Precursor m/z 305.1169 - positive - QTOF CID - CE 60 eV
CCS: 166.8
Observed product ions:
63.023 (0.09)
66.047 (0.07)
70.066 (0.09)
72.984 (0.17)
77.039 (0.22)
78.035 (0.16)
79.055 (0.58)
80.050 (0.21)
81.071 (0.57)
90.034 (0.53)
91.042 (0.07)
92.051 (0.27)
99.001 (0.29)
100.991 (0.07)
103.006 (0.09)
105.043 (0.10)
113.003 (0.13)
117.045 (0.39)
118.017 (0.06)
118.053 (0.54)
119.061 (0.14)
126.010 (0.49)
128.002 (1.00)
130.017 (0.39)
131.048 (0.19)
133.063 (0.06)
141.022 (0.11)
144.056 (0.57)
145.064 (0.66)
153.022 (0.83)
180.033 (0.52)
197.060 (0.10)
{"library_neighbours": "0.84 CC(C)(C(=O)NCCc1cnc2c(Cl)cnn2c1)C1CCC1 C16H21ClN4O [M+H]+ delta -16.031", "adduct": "[M+H]+", "formula": "C15H17ClN4O", "precursor_ion": "C15H18ClN4O+", "groups": "amide; pyrazole; pyrimidine; aryl chloride", "smiles": "O=C(NCCc1cnc2c(Cl)cnn2c1)C1CC=CCC1"}
